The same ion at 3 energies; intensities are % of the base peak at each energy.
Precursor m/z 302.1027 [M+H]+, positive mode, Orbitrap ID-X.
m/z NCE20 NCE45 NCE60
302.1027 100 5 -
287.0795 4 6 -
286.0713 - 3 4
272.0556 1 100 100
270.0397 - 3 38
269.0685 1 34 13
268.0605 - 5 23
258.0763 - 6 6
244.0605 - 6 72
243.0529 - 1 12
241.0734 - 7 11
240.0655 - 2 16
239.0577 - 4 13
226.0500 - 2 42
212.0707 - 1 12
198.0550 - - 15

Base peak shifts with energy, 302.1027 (C16H16NO5+) first, then 272.0556 (C14H10NO5+) at the top of the ramp.
1. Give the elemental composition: C16H15NO5
2. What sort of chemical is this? Benzoquinolines
3. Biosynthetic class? Alkaloids / Anthranilic acid alkaloids / Acridone alkaloids
4. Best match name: 1,5-dihydroxy-2,3-dimethoxy-10-methyl-9-acridone
5. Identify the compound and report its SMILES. COc1cc2c(c(O)c1OC)c(=O)c1cccc(O)c1n2C
6. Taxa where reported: Pleiospermium alatum, Glycosmis angustifolia, Glycosmis pentaphylla
